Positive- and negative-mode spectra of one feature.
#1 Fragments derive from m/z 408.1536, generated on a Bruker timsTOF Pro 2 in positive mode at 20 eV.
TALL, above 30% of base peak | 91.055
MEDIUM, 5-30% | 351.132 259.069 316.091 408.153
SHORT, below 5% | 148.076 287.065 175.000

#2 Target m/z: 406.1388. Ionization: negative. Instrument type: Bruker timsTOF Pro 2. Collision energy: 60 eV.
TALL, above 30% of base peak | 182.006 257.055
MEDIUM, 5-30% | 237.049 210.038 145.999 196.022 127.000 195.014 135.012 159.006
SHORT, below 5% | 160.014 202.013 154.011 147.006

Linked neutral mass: 407.1463 from 408.1536 as [M+H]+, 407.1461 from 406.1388 as [M-H]-
Suggest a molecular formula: C20H20F3N3O3
MS2 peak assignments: from the [M+H]+ precursor, 316.091 C13H13F3N3O3+, 259.069 C11H10F3N2O2+, 148.076 C9H10NO+, 91.055 C7H7+
Predicted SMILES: CN(Cc1ccccc1)C(=O)N1CCN(C(=O)c2cc(F)c(F)c(O)c2F)CC1
